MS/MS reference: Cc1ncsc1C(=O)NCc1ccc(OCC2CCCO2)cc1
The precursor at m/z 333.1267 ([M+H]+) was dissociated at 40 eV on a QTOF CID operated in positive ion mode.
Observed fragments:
73.011:3
77.039:3 C6H5+
85.066:45 C5H9O+
100.022:27 C4H6NS+
107.050:100 C7H7O+
126.001:28 C5H4NOS+
143.028:2 C5H7N2OS+
144.057:3 C10H8O+
145.064:3 C10H9O+
155.028:4 C6H7N2OS+
191.107:4 C12H15O2+
